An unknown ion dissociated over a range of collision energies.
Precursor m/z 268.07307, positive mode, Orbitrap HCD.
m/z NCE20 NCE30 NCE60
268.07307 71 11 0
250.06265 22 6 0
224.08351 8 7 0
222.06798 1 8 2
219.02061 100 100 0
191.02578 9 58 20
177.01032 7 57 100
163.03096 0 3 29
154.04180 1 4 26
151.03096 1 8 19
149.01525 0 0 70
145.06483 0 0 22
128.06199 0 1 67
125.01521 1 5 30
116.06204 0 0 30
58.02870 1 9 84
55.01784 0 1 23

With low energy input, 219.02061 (C12H8ClO2+) is the prominent product ion; with high energy input, 177.01032 (C10H6ClO+) is.
How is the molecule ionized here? [M+H]+. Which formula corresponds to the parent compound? C13H14ClNO3. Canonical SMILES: OC(=O)C1CCC(=O)N(C)C1c1cccc(Cl)c1.
